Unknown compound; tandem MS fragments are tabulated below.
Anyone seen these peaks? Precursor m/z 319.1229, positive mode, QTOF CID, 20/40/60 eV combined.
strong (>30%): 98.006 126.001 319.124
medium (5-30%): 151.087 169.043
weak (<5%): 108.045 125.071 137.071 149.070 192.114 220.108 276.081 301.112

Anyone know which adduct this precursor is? [M+H]+. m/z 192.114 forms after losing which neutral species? C5H5NOS. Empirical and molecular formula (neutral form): C15H18N4O2S. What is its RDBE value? 9. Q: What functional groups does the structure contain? amide, methoxy, aniline nitrogen, pyridine, piperazine, thiazole. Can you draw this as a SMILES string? COc1ccnc(N2CCN(C(=O)c3cnc(C)s3)CC2)c1.
